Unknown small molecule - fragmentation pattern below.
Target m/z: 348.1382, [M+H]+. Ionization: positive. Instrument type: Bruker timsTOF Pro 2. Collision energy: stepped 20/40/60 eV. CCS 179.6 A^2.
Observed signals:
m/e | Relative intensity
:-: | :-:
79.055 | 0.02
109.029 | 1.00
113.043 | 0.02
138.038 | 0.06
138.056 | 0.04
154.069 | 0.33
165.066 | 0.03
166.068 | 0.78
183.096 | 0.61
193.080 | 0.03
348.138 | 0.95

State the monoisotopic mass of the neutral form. 347.1304. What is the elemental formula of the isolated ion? C17H22N3O3S+. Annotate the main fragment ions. 183.096 C9H15N2S+; 166.068 C9H12NS+; 154.069 C8H12NS+; 138.038 C7H8NS+; 109.029 C6H5O2+. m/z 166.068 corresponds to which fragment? C9H12NS+. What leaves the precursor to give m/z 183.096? C8H7NO3. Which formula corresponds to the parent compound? C17H21N3O3S. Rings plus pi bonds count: 9. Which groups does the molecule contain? amide; furan; thiazole. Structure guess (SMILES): Cc1occc1C(=O)NCC(=O)NCCc1nc2c(s1)CCCC2.
